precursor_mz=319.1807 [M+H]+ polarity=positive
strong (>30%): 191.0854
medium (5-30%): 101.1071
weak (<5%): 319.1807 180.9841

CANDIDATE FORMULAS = C21H22N2O (+0.7 ppm), C8H21F3N8O2 (-1.7 ppm), C11H20F2N8O (+1.9 ppm), C19H27O2P (-4.5 ppm); 12 CHNOPSFCl formulas within 5 ppm
FORMULA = C21H22N2O
FRAGMENTS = 191.0854 C15H11+, 101.1071 C5H13N2+
SMILES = C1CN(C(=O)C2c3ccccc3C=Cc3ccccc32)CCN1C
INSTRUMENT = Orbitrap ID-X
COLLISION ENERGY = NCE 30
